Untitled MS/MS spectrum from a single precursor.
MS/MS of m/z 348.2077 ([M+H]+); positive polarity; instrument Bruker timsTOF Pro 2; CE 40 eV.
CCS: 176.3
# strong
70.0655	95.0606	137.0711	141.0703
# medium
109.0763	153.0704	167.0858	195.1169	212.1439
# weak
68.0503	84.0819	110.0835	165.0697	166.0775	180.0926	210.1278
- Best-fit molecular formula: C22H25N3O
- Groups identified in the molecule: amide, benzene ring, pyrrolidine, pyrazole
- Tentative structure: C(c1cccc2ccccc12)C1CCCN1C(=O)CCc1cnn(C)c1
